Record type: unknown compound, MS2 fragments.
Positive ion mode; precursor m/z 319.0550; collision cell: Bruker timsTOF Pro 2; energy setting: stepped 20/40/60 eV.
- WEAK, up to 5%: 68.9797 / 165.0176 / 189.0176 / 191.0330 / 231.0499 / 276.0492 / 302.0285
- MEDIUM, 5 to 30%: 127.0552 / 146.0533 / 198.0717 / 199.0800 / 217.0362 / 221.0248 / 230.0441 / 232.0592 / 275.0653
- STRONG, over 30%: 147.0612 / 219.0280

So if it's [M+H-NH3]+, the molecule itself is 319.0550 + 16.0193 = 335.0743 Da.
Elemental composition C15H14FN3O3S (+0.8 ppm, RDBE 10), picked from 87 formulas within 10 ppm.
MS2 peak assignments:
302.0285 C15H9FNO3S+, loss of ammonia (H3N)
275.0653 C14H12FN2OS+, loss of CO2
232.0592 C13H11FNS+, loss of C2HNO3
230.0441 C13H9FNS+, loss of C2H3NO3
219.0280 C12H8FOS+, loss of C3H4N2O2
217.0362 C12H8FNS+, loss of C3H4NO3
Putative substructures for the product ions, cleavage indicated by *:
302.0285 *C(=O)C(NC(=O)c1cc(C)c(-c2ccc(F)cc2)s1)C(*)=O
219.0280 *C(=O)c1cc(C)c(-c2ccc(F)cc2)s1
Structure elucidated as Cc1cc(C(=O)NC(C(N)=O)C(N)=O)sc1-c1ccc(F)cc1; its formula is C15H14FN3O3S.
